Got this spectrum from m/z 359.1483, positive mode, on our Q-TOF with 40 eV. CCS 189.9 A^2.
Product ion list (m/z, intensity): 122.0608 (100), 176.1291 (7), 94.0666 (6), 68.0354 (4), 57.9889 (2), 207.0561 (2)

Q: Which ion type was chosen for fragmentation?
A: [M+Na]+
Q: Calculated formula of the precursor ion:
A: C19H20N4NaO2+
Q: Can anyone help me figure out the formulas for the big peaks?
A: 122.0608 C7H8NO+; 94.0666 C6H8N+
Q: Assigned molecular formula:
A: C19H20N4O2
Q: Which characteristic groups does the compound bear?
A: amide; benzene ring
Q: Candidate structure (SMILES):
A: Cc1nnc(C2Cc3ccccc3CN2C(=O)c2ccc(C)n2C)o1
